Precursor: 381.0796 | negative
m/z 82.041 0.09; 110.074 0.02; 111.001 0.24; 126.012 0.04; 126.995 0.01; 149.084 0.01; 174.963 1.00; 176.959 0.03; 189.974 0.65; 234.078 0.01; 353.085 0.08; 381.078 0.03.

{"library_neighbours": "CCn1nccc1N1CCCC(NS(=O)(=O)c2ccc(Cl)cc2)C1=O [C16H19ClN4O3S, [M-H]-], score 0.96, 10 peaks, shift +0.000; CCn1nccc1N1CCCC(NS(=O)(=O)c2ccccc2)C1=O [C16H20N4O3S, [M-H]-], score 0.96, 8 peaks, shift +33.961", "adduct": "[M-H]-", "candidate_formulas": "C16H19ClN4O3S (+0.6 ppm), C16H16ClF5N2O (-0.7 ppm), C10H24Cl2N4O5S (+6.4 ppm); 183 CHNOPSFCl formulas within 10 ppm", "formula": "C16H19ClN4O3S", "fragments": "353.085 C15H18ClN4O2S-; 189.974 C6H5ClNO2S-; 174.963 C6H4ClO2S-; 111.001 C6H4Cl-; 82.041 C3H4N3-", "smiles": "c1cc(Cl)cc(S(=O)(=O)NC2CCCN(c3ccnn3CC)C2=O)c1", "instrument": "Bruker timsTOF Pro 2", "collision_energy": "40 eV", "ccs": "184.0"}
